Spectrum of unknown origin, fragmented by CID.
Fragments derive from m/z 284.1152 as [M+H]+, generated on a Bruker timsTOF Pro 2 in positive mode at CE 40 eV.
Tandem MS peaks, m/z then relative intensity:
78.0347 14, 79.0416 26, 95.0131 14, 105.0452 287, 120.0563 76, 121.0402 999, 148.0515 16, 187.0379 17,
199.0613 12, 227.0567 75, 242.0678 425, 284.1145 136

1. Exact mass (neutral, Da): 283.1069
2. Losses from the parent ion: C3H6 (propene) to 242.0678
3. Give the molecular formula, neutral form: C14H13N5O2
4. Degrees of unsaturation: 11
5. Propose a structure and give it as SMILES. CCCn1nc(-c2nc(-c3cccnc3)no2)ccc1=O
6. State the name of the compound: 2-propyl-6-[3-(pyridin-3-yl)-1,2,4-oxadiazol-5-yl]-2,3-dihydropyridazin-3-one
